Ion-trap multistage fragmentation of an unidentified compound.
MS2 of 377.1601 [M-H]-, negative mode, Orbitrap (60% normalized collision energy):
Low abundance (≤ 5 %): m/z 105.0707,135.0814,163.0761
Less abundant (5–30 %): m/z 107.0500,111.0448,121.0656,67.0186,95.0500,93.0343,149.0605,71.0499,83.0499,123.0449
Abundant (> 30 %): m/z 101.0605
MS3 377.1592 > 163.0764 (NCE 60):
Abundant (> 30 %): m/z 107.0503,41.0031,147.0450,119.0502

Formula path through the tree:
C20H25O7- -(C10H14O5)-> C10H11O2-
1. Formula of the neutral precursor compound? C20H26O7
2. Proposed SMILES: C=C1C(=O)OC2C1CC(=O)C(C)C(O)(C(=O)C=CC)C2OC(=O)C(C)CC
